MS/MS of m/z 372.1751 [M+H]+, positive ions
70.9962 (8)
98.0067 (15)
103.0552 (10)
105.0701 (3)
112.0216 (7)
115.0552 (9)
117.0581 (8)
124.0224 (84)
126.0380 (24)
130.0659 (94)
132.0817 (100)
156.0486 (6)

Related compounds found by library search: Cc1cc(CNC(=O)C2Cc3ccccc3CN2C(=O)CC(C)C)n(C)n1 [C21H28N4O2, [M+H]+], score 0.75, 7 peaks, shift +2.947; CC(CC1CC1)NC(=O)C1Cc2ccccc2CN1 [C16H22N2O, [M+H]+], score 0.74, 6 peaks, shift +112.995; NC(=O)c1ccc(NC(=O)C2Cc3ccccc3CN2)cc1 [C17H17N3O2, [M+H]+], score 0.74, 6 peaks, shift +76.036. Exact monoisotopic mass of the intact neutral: 371.1667. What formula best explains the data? C20H25N3O2S. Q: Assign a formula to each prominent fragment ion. 132.0817 C9H10N+, 130.0659 C9H8N+, 124.0224 C6H6NS+. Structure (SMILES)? COCCc1ncc(CN2Cc3ccccc3CC2C(=O)NC2CC2)s1. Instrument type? Bruker timsTOF Pro 2. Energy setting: 60 eV. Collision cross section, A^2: 190.0.
